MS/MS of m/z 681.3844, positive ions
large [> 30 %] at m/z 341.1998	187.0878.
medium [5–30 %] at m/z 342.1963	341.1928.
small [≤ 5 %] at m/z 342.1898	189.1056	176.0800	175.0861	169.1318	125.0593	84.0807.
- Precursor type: [2M+H]+
- Suggest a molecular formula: C19H24N4O2
- Which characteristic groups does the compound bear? lactam, methoxy, secondary amine, benzene ring, pyrazole
- What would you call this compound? 1-cyclopropyl-4-[({[1-(2-methoxyphenyl)-1H-pyrazol-5-yl]methyl}amino)methyl]pyrrolidin-2-one
- Canonical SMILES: COc1ccccc1-n1nccc1CNCC1CC(=O)N(C2CC2)C1
- Instrument: Bruker timsTOF Pro 2
- Collision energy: 40 eV
- Collision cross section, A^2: 251.2
